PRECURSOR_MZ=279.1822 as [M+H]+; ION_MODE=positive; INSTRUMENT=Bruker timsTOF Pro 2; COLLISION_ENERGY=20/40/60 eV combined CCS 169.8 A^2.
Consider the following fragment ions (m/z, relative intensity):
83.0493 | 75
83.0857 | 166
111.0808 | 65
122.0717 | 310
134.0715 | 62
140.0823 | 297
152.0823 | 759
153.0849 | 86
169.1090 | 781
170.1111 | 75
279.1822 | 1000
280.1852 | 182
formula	C14H22N4O2
smiles	CC1(C)CC(C(=O)NCC2CCOC2c2ncn[nH]2)C1
